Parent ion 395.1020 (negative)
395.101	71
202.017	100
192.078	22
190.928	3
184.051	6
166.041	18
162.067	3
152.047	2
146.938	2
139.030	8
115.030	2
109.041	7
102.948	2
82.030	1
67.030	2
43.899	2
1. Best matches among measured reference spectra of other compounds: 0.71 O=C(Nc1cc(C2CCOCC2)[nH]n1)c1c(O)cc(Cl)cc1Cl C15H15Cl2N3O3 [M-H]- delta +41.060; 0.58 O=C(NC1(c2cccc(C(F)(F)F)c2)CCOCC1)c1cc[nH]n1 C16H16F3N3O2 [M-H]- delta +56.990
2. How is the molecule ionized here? [M-H]-
3. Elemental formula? C19H17ClN6O2
4. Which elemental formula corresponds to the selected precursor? C19H16ClN6O2-
5. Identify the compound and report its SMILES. CC(=O)c1cc(C(=O)NC(C)Cn2ccc(-c3ccc(C#N)c(Cl)c3)n2)[nH]n1
6. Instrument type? Orbitrap ID-X
7. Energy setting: stepped or merged NCE 20/30/60
